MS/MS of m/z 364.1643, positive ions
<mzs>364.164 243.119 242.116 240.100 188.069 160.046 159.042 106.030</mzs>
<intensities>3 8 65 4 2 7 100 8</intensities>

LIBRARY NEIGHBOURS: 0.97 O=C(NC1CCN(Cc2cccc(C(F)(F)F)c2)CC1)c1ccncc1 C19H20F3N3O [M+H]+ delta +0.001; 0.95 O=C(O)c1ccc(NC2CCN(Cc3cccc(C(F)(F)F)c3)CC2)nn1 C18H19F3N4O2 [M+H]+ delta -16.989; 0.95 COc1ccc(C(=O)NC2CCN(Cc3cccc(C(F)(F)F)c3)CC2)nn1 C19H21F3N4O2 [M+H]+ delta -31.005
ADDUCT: [M+H]+
CANDIDATE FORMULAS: C14H26N3O6P (+3.0 ppm), C19H20F3N3O (+3.2 ppm), C17H25N5S2 (+5.2 ppm), C11H22FN9O2S (-8.5 ppm), C20H26ClNO3 (-8.5 ppm); 69 CHNOPSFCl formulas within 10 ppm
FORMULA: C19H20F3N3O
FRAGMENTS: 242.116 C13H15F3N+; 159.042 C8H6F3+; 106.030 C6H4NO+
SMILES: C(=O)(NC1CCN(Cc2cccc(C(F)(F)F)c2)CC1)c1cccnc1
INSTRUMENT: Bruker timsTOF Pro 2
COLLISION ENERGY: 40 eV
